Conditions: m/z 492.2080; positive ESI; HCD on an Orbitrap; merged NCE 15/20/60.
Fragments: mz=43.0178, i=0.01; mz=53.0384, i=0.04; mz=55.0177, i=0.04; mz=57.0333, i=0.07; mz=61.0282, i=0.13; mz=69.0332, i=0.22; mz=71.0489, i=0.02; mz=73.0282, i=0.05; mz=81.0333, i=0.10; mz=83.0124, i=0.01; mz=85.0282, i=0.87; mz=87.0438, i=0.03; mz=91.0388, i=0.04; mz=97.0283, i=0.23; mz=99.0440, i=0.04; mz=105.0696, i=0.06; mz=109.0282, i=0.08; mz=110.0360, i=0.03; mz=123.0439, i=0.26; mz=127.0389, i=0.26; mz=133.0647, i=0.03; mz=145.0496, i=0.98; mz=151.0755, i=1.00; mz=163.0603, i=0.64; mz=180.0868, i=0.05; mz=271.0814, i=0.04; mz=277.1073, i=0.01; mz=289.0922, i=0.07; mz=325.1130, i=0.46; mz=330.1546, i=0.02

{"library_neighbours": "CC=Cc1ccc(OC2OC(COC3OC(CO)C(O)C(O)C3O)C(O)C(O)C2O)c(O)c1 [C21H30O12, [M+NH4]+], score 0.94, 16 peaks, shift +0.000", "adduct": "[M+NH4]+", "candidate_formulas": "C21H30O12 (+0.9 ppm), C16H30F4O11 (+3.7 ppm), C21H33Cl2N4O2P (+5.0 ppm); 151 CHNOPSFCl formulas within 5 ppm", "formula": "C21H30O12", "fragments": "151.0755 C9H11O2+; 145.0496 C6H9O4+; 85.0282 C4H5O2+", "smiles": "c1(CC=C)ccc(OC2OC(CO)C(O)C(O)C2O)c(OC2OC(CO)C(O)C(O)C2O)c1", "name": "3,4-Dihydroxyallylbenzene 3,4-di-O-glucoside"}
